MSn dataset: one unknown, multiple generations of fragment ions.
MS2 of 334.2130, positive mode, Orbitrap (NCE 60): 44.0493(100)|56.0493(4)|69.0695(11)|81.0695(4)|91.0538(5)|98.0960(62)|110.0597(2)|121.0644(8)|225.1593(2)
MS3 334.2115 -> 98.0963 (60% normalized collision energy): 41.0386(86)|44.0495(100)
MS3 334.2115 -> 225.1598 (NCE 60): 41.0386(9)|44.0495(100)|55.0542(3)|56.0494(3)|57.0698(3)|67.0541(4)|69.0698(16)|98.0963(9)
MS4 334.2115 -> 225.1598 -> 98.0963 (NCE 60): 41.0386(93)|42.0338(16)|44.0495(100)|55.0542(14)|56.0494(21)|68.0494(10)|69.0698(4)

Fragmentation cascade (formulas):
C18H28N3O3+ -(C12H16N2O3)-> C6H12N+
C18H28N3O3+ -(C6H7NO)-> C12H21N2O2+ -(C6H9NO2)-> C6H12N+
Adduct: [M+H]+
Formula: C18H27N3O3
Smiles: c1(C)cc(OCC2CCCN(C(=O)NC3CCOCC3)C2)ccn1
